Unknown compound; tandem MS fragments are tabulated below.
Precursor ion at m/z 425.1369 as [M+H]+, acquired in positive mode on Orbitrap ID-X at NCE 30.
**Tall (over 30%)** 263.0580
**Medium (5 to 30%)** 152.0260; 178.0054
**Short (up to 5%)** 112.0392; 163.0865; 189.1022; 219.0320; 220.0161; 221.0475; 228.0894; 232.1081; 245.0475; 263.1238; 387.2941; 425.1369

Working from [M+H]+: M = 425.1369 - 1.0073 = 424.1296 Da.
Mass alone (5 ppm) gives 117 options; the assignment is C22H21ClN4O3, error -1.4 ppm, RDBE 14.
Proposed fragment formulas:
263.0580 C13H12ClN2O2+, loss of C9H10N2O
178.0054 C9H5ClNO+, loss of C13H17N3O2
152.0260 C8H7ClN+, loss of C14H15N3O3
Observed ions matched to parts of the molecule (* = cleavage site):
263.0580 *CCNC(=O)c1c(-c2ccccc2Cl)noc1C
178.0054 *c1onc(-c2ccccc2Cl)c1*
Record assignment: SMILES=Cc1onc(-c2ccccc2Cl)c1C(=O)NCCn1nc(C)c(-c2ccco2)c1C; formula=C22H21ClN4O3
